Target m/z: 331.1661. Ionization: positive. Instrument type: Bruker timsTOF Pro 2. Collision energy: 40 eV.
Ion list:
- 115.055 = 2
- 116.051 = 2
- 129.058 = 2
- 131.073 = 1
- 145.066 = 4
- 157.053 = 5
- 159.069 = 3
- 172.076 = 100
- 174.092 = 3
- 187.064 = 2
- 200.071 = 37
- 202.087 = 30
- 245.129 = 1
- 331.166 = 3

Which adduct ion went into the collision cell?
[M+H]+
Formula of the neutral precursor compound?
C18H22N2O4
Annotated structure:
CCN(CCC(=O)OC)C(=O)c1cc2cc(OC)ccc2nc1C
Identified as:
methyl 3-[N-ethyl-1-(6-methoxy-2-methylquinolin-3-yl)formamido]propanoate
